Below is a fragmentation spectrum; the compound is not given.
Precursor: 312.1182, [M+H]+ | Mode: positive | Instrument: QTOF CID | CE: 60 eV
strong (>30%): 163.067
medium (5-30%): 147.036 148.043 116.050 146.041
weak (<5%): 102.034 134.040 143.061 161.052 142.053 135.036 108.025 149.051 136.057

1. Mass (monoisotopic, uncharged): 311.1104
2. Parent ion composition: C14H19FN3O2S+
3. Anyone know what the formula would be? C14H18FN3O2S
4. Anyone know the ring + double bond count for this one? 7
5. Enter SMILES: CCCS(=O)(=O)N1CCN(c2ccc(C#N)cc2F)CC1
6. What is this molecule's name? 3-fluoro-4-[4-(propane-1-sulfonyl)piperazin-1-yl]benzonitrile
